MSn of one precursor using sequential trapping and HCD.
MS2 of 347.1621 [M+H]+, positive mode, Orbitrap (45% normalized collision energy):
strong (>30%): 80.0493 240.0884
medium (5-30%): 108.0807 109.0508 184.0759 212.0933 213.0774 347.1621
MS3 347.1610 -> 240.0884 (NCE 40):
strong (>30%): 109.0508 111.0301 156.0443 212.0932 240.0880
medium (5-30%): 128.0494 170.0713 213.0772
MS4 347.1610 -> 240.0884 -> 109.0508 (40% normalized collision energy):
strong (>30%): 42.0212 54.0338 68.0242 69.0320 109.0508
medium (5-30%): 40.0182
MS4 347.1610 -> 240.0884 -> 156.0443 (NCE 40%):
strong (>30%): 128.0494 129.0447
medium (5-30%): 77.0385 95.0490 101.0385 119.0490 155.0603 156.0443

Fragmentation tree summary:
C19H19N6O+ -(C7H9N)-> C12H10N5O+ -(C2H4N4)-> C10H6NO+
{"formula": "C19H18N6O", "smiles": "CC1=C(C(=O)Nc2ccccc2C)C(c2cccnc2)n2ncnc2N1"}
